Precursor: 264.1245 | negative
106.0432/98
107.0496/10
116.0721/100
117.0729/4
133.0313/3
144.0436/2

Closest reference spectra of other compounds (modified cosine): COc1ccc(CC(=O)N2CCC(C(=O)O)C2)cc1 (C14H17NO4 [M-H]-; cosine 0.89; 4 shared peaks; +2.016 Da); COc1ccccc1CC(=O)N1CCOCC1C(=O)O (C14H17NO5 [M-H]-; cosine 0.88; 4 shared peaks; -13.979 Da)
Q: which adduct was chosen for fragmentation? [M-H]-
Suggest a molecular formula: C14H19NO4
Best-matching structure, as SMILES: c1cc(CC(=O)NC(C(=O)O)C(C)C)cc(OC)c1
Annotated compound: 2-[2-(3-methoxyphenyl)acetamido]-3-methylbutanoic acid
MS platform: Bruker timsTOF Pro 2
CE: 60 eV
Collision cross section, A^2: 163.5
